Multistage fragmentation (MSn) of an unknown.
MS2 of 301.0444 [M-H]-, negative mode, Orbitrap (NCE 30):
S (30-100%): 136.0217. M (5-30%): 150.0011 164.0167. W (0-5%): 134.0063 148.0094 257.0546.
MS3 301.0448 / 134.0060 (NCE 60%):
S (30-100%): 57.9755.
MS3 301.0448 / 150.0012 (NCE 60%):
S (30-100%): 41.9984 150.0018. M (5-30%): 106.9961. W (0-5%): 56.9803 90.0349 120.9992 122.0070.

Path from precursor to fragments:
C15H10FN2O2S-, minus C8H6FNO2 gives C7H4NS-
C15H10FN2O2S-, minus C8H6FNO gives C7H4NOS-
Formula	C15H11FN2O2S
Smiles	O=C(Cn1c(=O)sc2ccccc21)Nc1cccc(F)c1
Name	N-(3-fluorophenyl)-2-(2-oxo-1,3-benzothiazol-3(2H)-yl)acetamide
